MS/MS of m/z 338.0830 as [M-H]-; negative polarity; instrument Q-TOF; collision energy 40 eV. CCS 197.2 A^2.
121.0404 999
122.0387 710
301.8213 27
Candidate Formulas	C16H19Cl2N3O (-0.7 ppm), C12H14FN7O2S (-3.2 ppm), C14H17F4NO2S (-3.9 ppm), C7H17F4N7S2 (-6.0 ppm), C14H20ClF2NO2S (+9.3 ppm); 82 CHNOPSFCl formulas within 10 ppm
Formula	C16H19Cl2N3O
Fragments	121.0404 C6H5N2O-
Rdbe	8
Smiles	CC(C)(Cc1ccc(Cl)cc1Cl)NC(=O)CCc1c[nH]cn1
